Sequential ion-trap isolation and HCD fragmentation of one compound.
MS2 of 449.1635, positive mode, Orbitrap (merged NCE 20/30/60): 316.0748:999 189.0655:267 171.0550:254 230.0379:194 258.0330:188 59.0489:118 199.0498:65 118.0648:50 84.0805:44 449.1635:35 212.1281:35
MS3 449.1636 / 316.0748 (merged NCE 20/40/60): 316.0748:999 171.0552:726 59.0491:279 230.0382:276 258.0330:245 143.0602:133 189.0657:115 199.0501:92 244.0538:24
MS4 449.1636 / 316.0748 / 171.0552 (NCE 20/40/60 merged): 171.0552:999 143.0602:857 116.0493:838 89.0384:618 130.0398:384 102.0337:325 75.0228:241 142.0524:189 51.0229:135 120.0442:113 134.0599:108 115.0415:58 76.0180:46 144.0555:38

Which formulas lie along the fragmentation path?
C24H25N4O3S+, minus C9H11N gives C15H14N3O3S+
{"adduct": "[M+H]+", "formula": "C24H24N4O3S", "smiles": "COCCn1c(SCC(=O)N2CCCc3ccccc32)nc2c([nH]c3ccccc32)c1=O"}
